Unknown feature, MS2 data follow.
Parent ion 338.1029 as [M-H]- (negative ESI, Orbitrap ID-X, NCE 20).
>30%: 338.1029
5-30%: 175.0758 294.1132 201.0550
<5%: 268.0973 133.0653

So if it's [M-H]-, the molecule itself is 338.1029 + 1.0073 = 339.1102 Da.
Exam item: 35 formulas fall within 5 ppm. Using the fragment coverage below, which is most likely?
C9H15F2N7O5 -0.3 ppm, 100%
C14H18ClN5O3 +1.1 ppm, 100%
C19H17NO5 -1.5 ppm, 100%
C13H18N5O4P +1.6 ppm, 100%
Result: C19H17NO5 (-1.5 ppm, RDBE 12). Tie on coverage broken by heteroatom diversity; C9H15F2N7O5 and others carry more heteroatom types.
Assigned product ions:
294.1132 C18H16NO3-, loss of carbon dioxide (CO2)
268.0973 C16H14NO3-, loss of C3H2O2
201.0550 C12H9O3-, loss of C7H7NO2
175.0758 C11H11O2-, loss of C8H5NO3
The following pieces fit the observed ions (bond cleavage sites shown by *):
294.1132 *c1ccc(NC(=O)C2CC2c2ccc3c(c2)OCCO3)cc1
201.0550 *C(=O)C1CC1c1ccc2c(c1)OCCO2
175.0758 *C1CC1c1ccc2c(c1)OCCO2
Taken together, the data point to O=C(O)c1ccc(NC(=O)C2CC2c2ccc3c(c2)OCCO3)cc1 (C19H17NO5).
A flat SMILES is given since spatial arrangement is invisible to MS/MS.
